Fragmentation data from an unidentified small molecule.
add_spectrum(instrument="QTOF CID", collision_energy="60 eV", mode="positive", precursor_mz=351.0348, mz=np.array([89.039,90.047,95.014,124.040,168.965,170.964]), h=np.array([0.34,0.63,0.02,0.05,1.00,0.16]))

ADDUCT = [M+H]+
NEUTRAL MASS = 350.0266
FRAGMENTS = 168.965 C7H6Br+; 124.040 C6H6NO2+; 90.047 C7H6+; 89.039 C7H5+
FORMULA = C15H15BrN2O3
RDBE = 9
SMILES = c1cccc(Br)c1CN(C)C(=O)CN1C(=O)C2CC2C1=O
